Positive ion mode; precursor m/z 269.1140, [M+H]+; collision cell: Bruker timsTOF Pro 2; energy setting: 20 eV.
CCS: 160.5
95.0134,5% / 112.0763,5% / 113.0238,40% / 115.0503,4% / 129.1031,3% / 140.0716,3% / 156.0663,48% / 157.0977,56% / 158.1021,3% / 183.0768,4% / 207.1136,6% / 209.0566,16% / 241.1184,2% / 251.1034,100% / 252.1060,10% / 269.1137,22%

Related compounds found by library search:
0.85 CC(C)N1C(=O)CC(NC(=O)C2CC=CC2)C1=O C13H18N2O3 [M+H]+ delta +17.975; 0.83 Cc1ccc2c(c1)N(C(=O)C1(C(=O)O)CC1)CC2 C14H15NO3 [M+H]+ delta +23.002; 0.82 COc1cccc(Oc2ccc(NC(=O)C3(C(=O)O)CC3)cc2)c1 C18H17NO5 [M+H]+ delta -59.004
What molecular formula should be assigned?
C12H16N2O5
What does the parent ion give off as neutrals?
H2O (water) to 251.1034
Substructure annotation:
carboxylic acid; amide; imide
Suggested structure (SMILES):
CC(C)N1C(=O)CC(NC(=O)C2(C(=O)O)CC2)C1=O
